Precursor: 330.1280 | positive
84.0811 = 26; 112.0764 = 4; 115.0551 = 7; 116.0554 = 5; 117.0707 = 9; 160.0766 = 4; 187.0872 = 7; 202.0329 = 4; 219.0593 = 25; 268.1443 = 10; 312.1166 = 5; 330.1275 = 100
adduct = [M+H]+
formula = C17H19N3O2S
fragments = 219.0593 C11H11N2OS+; 187.0872 C11H11N2O+; 84.0811 C5H10N+
smiles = Cc1c(-c2ccccc2)[nH]c(SC2CCCCNC2=O)nc1=O
name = 3-[(5-methyl-4-oxo-6-phenyl-1,4-dihydropyrimidin-2-yl)sulfanyl]azepan-2-one
instrument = Bruker timsTOF Pro 2
collision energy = 20/40/60 eV combined
ccs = 175.8
